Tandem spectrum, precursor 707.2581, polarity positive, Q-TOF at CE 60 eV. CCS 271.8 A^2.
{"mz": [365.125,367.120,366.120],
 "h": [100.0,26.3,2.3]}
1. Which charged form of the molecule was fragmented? [2M+Na]+
2. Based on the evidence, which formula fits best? C16H23ClN2O4
3. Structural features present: amide, alcohol, methoxy, pyridine, pyrrolidine, aryl chloride
4. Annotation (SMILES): COC1CC(CO)N(C(=O)c2cnc(OCC(C)C)c(Cl)c2)C1
